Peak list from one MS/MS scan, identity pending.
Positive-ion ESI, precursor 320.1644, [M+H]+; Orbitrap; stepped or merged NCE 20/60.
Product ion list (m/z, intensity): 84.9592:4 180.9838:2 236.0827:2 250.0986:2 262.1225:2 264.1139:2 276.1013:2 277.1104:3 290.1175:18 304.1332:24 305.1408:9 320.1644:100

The [M+H]+ assignment implies a neutral mass of 320.1644 - 1.0073 = 319.1571 Da.
Accurate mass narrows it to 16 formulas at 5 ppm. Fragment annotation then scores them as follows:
C13H22F5NO2 +0.2 ppm, 87%
C21H21NO2 -0.3 ppm, 87%
C11H19F2N7O2 +0.9 ppm, 84%
C13H23ClFN5O -1.2 ppm, 82%
C13H25N3O4S +1.7 ppm, 87%
Tie-break: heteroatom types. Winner C21H21NO2 (-0.3 ppm, RDBE 12); runner-up C13H22F5NO2 needs more element kinds.
Annotated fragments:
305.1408 C20H19NO2+, loss of a methyl radical (CH3)
304.1332 C20H18NO2+, loss of CH4
290.1175 C19H16NO2+, loss of C2H6
The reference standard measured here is Neosalvianen, C21H21NO2, C1CCc2c(ccc3c4occ(C)c4c4nc(C)oc4c23)C1(C)C.
Chemical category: Benzenoids / Phenanthrenes and derivatives
Most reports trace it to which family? Lamiaceae
